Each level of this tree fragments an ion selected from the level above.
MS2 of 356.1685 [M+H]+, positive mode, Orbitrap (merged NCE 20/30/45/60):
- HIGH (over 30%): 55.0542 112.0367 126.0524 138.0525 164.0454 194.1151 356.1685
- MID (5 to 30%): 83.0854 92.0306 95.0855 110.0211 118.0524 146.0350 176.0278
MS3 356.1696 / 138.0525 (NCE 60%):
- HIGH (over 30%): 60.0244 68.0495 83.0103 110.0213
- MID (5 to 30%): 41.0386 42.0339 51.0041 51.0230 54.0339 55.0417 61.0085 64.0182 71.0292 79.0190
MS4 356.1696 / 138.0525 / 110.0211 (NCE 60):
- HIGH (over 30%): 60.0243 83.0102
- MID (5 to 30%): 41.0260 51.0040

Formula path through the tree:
C16H21F3N5O+, minus C11H14N4O gives C5H7F3N+, minus C2H4 gives C3H3F3N+
- Determine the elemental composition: C16H20F3N5O
- What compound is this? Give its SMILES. c1cnc2cc(C(=O)NC(C)C3CCN(CC(F)(F)F)CC3)nn2c1
